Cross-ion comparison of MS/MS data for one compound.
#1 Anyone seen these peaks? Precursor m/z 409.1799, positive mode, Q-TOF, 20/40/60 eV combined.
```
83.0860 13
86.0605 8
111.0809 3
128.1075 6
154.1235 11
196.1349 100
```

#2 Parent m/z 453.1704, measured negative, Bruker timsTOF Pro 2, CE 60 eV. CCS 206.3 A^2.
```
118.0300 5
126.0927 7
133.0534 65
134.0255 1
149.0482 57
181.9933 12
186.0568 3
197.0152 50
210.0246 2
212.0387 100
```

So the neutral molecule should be 408.1726 from 409.1799 as [M+H]+; 408.1722 from 453.1704 as [M+HCOO]-.
Formula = C20H28N2O5S
Fragments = from the [M+HCOO]- precursor, 212.0387 C9H10NO3S-, 197.0152 C8H7NO3S-, 181.9933 C7H4NO3S-, 149.0482 C8H7NO2-, 133.0534 C8H7NO-
Smiles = S(C)(=O)(=O)c1ccc2c(c1)N(C(=O)CC(C)NC(=O)C1CCCCC1)CCO2
